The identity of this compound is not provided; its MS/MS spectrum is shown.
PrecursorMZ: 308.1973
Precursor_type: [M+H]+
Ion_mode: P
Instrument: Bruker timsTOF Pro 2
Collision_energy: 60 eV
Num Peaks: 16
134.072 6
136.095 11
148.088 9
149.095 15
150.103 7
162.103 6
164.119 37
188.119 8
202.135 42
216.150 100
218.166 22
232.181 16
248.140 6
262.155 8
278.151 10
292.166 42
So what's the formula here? C16H25N3O3. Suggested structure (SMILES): COCC1(C(=O)O)CCCN(c2cc(C(C)(C)C)ncn2)C1.
